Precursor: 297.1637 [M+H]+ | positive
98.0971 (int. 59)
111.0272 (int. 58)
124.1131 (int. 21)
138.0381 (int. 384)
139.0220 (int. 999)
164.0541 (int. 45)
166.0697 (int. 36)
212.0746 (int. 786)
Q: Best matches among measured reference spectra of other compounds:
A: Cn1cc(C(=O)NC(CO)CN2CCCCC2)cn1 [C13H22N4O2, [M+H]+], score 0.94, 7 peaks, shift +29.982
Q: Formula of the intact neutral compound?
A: C15H24N2O2S
Q: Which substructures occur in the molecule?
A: amide; alcohol; tertiary amine; piperidine; thiophene
Q: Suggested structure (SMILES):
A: C1CCCCN1CC(CO)NC(=O)c1csc(C)c1C
Q: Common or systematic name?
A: N-[1-hydroxy-3-(piperidin-1-yl)propan-2-yl]-4,5-dimethylthiophene-3-carboxamide
Q: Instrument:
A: Bruker timsTOF Pro 2
Q: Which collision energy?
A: 40 eV
Q: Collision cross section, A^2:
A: 172.2
